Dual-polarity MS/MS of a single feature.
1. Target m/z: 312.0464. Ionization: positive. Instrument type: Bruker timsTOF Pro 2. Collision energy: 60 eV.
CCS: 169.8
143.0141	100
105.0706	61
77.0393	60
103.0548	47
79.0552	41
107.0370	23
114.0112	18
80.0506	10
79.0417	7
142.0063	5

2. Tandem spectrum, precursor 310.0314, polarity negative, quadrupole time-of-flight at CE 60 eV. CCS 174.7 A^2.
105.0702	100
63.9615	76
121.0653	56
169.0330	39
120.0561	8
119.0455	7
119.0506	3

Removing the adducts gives 311.0391 from 312.0464 as [M+H]+; 311.0387 from 310.0314 as [M-H]-.
1. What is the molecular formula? C14H14ClNO3S
2. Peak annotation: from the [M+H]+ precursor, 114.0112 C5H5ClN+, 107.0370 C6H5NO+, 105.0706 C8H9+, 103.0548 C8H7+, 77.0393 C6H5+
3. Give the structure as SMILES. Cc1ccc(S(=O)(=O)Nc2c(O)cccc2Cl)cc1C
